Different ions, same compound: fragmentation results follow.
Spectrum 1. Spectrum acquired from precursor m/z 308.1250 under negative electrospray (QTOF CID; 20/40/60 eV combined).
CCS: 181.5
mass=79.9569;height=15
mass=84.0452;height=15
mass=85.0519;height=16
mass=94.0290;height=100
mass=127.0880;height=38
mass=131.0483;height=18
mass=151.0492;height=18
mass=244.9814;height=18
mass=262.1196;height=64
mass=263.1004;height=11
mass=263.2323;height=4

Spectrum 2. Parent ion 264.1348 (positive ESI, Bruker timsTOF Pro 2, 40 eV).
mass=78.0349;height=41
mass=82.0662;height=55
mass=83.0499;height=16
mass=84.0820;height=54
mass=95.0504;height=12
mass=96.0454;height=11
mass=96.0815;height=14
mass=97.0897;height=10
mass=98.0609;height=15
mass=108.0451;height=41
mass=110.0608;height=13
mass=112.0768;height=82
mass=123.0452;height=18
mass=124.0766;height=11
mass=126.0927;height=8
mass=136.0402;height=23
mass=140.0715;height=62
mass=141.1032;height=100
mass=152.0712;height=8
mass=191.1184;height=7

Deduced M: 263.1268 from 308.1250 as [M+HCOO]-, 263.1275 from 264.1348 as [M+H]+.
- Neutral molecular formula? C13H17N3O3
- Main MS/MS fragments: from the [M+HCOO]- precursor, 262.1196 C13H16N3O3-; 151.0492 C7H7N2O2-; 127.0880 C6H11N2O-; 94.0290 C5H4NO-; 85.0519 C4H7NO-
- Annotation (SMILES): O=C(N)C1CN(C(=O)COc2cccnc2)CC1C
